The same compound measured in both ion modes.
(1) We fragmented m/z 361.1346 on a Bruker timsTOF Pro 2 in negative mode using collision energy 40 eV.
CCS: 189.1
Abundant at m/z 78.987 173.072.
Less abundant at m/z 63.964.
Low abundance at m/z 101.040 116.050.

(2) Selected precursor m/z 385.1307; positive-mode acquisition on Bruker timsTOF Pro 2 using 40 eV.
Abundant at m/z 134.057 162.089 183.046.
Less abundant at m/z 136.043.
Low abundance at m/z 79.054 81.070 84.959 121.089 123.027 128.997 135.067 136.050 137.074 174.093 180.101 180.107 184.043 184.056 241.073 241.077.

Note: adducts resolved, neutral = 362.1419 from 361.1346 as [M-H]-, 362.1415 from 385.1307 as [M+Na]+.
Question: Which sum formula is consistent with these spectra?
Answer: C17H22N4O3S
Question: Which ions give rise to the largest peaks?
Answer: from the [M+Na]+ precursor, 184.043 C8H10NO2S+, 162.089 C8H13NNaO+, 136.050 C6H6N3O+, 136.043 C4H10NO2S+, 134.057 C6H9NNaO+
Question: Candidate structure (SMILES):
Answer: N(C(=O)Cn1cc(-c2ccccc2)nn1)C1CCCCC1S(C)(=O)=O
